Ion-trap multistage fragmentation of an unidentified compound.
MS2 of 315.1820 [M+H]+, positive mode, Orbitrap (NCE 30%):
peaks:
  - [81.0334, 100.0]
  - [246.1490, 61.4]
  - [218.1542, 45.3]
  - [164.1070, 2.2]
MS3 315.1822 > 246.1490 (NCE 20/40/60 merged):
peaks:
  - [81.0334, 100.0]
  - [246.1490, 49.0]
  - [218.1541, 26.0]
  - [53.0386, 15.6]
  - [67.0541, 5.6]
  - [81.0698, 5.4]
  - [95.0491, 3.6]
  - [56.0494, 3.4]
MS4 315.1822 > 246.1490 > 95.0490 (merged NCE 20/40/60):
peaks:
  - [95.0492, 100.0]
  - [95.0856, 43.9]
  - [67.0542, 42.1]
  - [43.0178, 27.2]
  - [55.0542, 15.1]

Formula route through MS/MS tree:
C17H23N4O2+ -(C2H3N3)-> C15H20NO2+ -(C9H13NO)-> C6H7O+
Formula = C17H22N4O2
Smiles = O=C(c1ccc(Cn2ccnn2)o1)N1CCC2(CCCC2)CC1
